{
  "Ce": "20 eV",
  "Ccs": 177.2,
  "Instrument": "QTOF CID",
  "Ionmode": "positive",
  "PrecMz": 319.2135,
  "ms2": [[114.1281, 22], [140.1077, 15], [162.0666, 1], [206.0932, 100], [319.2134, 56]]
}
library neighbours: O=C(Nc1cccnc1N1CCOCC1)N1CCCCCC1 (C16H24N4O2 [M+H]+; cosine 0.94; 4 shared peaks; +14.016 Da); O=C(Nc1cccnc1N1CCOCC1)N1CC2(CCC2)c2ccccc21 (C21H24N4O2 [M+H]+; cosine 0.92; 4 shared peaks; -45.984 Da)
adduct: [M+H]+
formula: C17H26N4O2
precursor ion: C17H27N4O2+
fragments: 206.0932 C10H12N3O2+; 140.1077 C8H14NO+; 114.1281 C7H16N+
smiles: O=C(Nc1cccnc1N1CCOCC1)N1CCCCCCC1
